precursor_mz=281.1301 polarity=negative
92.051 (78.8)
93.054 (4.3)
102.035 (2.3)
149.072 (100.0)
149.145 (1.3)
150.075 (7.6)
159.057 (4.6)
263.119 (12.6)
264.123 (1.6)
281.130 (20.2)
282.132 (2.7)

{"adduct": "[M-H]-", "neutral_mass": "282.1368", "formula": "C17H18N2O2", "neutral_losses": "H2O (water) to 263.119", "smiles": "CNC(=O)c1ccccc1NC(=O)CCc1ccccc1", "name": "N-methyl-2-(3-phenylpropanamido)benzamide", "instrument": "Bruker timsTOF Pro 2", "collision_energy": "20/40/60 eV combined", "ccs": "170.4"}
